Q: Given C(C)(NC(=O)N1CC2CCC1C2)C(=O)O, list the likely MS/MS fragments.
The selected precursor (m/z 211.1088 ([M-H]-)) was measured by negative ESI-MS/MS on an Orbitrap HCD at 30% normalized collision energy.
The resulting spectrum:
{"mz_values": [114.0192, 41.9981, 71.0134], "intensity_values": [100, 23, 10], "assignment": ["C4H4NO3-", "CNO-", "C3H3O2-"]}
